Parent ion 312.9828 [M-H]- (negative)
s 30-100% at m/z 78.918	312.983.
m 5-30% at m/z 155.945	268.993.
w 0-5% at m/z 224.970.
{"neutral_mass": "313.9902", "formula": "C11H11BrN2O4", "precursor_ion": "C11H10BrN2O4-", "neutral_losses": "CO2 (carbon dioxide) to 268.993", "rdbe": "7", "smiles": "O=C(O)C1CN(C(=O)c2ccncc2Br)CCO1", "instrument": "Bruker timsTOF Pro 2", "collision_energy": "20/40/60 eV combined", "ccs": "166.7"}
